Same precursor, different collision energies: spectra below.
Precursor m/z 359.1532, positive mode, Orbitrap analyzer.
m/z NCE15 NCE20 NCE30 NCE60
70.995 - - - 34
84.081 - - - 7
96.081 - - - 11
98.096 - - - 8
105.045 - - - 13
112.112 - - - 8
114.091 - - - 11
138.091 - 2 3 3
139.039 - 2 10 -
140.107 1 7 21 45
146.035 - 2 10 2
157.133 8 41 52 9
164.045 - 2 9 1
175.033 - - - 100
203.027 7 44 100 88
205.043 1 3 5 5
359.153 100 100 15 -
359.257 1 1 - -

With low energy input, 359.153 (C18H23N4O2S+) is the prominent product ion; with high energy input, 175.033 (C9H7N2S+) is.
1. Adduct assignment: [M+H]+
2. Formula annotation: C18H22N4O2S
3. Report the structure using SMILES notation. O=C(Cc1csc(-c2ccccn2)n1)NCC1CN2CCCC2CO1
